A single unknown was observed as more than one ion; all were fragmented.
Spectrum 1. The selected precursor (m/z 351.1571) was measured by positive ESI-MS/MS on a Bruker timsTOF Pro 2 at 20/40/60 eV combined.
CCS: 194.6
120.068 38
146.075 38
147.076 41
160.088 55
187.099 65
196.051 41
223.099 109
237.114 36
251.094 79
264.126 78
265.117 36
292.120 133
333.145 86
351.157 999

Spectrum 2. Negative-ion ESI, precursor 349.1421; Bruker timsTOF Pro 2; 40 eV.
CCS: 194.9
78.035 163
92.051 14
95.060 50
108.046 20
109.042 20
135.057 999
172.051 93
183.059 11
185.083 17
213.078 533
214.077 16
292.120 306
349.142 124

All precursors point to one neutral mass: 350.1498 from 351.1571 as [M+H]+, 350.1494 from 349.1421 as [M-H]-.
{"formula": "C18H18N6O2", "fragments": "from the [M+H]+ precursor, 333.145 C18H17N6O+, 292.120 C16H14N5O+, 264.126 C15H14N5+, 187.099 C10H11N4+, 160.088 C9H10N3+", "smiles": "CNC(=O)c1ccc(C(=O)Nc2ccc(-n3nc(C)cc3C)nc2)cn1"}
